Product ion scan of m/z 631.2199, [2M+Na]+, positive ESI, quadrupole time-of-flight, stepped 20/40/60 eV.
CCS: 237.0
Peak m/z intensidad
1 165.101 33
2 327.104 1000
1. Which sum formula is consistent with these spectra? C12H15F3N4O2
